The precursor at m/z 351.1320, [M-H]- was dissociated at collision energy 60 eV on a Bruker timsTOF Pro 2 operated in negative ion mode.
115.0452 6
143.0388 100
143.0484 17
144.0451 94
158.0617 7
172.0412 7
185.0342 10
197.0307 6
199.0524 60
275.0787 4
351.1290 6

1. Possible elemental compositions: C21H18F2N2O (+1.6 ppm), C18H19F3N2O2 (-1.7 ppm), C9H22F2N4O8 (-3.7 ppm), C14H15F3N8 (+6.0 ppm), C17H24ClF3O2 (-6.9 ppm); 74 CHNOPSFCl formulas within 10 ppm
2. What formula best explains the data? C18H19F3N2O2
3. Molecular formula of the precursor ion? C18H18F3N2O2-
4. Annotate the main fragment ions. 275.0787 C15H10F3N2-; 199.0524 C11H7N2O2-; 172.0412 C10H6NO2-; 144.0451 C9H6NO-
5. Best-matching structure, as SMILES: CN(C(=O)c1c[nH]c(=O)c2ccccc12)C1CCC(C(F)(F)F)CC1
